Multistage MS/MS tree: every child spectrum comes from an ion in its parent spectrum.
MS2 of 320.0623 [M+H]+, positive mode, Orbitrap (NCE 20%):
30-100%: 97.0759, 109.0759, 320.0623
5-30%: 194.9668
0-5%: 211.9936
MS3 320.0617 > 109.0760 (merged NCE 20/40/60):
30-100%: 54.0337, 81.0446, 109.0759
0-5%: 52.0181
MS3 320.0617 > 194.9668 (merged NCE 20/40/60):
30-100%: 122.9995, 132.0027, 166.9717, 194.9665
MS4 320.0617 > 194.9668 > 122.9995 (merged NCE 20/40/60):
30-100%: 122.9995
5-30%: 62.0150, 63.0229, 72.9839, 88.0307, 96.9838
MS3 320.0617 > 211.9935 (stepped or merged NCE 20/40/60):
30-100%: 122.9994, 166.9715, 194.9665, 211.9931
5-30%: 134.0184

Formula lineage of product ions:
C15H15ClN3OS+ -(C9H6ClNOS)-> C6H9N2+
C15H15ClN3OS+ -(C6H11N3)-> C9H4ClOS+
C15H15ClN3OS+ -(C6H8N2)-> C9H7ClNOS+
1. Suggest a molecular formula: C15H14ClN3OS
2. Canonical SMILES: CCn1cc(CNC(=O)c2sc3ccccc3c2Cl)cn1
3. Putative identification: 3-chloro-N-[(1-ethyl-1H-pyrazol-4-yl)methyl]-1-benzothiophene-2-carboxamide
